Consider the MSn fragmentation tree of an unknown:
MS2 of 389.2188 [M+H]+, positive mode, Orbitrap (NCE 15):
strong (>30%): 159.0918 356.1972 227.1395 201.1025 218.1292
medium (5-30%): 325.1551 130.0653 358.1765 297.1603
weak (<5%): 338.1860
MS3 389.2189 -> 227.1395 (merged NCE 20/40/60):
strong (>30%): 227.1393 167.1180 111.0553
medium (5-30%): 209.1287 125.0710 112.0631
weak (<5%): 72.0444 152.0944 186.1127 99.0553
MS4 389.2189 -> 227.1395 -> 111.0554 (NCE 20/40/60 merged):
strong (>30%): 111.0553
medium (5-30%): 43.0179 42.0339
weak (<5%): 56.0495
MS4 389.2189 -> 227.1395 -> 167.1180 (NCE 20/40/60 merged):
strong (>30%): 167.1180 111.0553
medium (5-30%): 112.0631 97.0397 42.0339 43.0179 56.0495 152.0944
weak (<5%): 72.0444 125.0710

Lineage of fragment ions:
C20H29N4O4+ -(C9H10N2O)-> C11H19N2O3+ -(C6H12O2)-> C5H7N2O+
C20H29N4O4+ -(C9H10N2O)-> C11H19N2O3+ -(C2H4O2)-> C9H15N2O+
Molecular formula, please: C20H28N4O4
Any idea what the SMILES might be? CNC(=O)C(Cc1c[nH]c2ccccc12)NC(=O)C(CC(=O)NO)CC(C)C
State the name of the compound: Ilomastat
